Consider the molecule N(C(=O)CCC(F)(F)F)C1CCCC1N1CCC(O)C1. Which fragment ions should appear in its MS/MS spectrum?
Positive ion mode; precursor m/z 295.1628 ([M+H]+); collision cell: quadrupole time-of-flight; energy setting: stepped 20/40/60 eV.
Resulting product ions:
(67.0548,72) C5H7+, (77.0203,32) C3H3F2+, (82.0293,56) C4H4NO+, (84.0813,359) C5H10N+, (88.0762,62) C4H10NO+
(102.0354,26) C4H5FNO+, (122.0416,181) C4H6F2NO+, (125.0213,28) C4H4F3O+, (142.0478,234) C4H7F3NO+, (208.0949,590) C9H13F3NO+
(295.1634,999) C13H22F3N2O2+
